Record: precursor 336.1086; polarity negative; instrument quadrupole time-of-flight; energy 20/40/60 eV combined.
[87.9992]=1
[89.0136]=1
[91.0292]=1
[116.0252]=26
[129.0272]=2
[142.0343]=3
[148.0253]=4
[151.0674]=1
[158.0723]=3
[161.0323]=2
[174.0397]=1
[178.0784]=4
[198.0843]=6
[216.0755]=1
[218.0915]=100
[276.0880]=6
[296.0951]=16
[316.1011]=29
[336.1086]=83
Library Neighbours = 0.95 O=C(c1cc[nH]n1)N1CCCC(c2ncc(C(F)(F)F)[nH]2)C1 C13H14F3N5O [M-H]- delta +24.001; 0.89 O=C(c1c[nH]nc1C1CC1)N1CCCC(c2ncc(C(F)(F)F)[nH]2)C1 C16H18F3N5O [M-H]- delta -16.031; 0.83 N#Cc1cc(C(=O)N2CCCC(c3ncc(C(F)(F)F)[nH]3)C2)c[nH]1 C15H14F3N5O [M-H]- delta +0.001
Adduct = [M-H]-
Candidate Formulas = C15H14F3N5O (+2.5 ppm), C17H20FNO3S (+3.2 ppm), C9H17ClFN9O2 (-5.6 ppm), C18H13F2N5 (+5.9 ppm), C8H19F3N5O4P (+9.5 ppm); 58 CHNOPSFCl formulas within 10 ppm
Formula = C15H14F3N5O
Precursor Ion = C15H13F3N5O-
Fragments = 316.1011 C15H12F2N5O-, 218.0915 C9H11F3N3-, 116.0252 C6H2N3-
Smiles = [nH]1cc(C#N)cc1C(=O)N1CCCC(c2ncc(C(F)(F)F)[nH]2)C1
